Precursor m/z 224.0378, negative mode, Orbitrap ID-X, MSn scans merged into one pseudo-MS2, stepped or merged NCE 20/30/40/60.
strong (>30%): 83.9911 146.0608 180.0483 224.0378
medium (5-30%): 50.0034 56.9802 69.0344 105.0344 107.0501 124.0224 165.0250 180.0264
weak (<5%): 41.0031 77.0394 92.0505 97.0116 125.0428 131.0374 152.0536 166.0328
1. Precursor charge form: [M-H]-
2. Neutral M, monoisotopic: 225.0460
3. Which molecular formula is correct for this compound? C10H11NO3S
4. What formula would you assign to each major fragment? 180.0483 C9H10NOS-; 165.0250 C8H7NOS-; 124.0224 C6H6NS-; 69.0344 C4H5O-; 50.0034 C3N-
5. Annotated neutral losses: CO2 (carbon dioxide) to 180.0483
6. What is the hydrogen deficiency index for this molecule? 6
7. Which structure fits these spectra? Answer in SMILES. O=C(O)CN1C(=O)CCCc2sccc21
